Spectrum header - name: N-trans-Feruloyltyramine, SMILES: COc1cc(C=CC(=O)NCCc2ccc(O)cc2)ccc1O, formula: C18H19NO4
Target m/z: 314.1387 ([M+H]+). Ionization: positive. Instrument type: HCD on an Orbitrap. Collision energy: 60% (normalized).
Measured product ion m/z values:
53.038 2
77.038 17
89.038 34
91.054 42
93.070 44
95.049 18
103.054 53
106.041 3
117.033 100
121.065 82
134.036 8
135.044 3
145.028 67
149.060 23
177.055 9
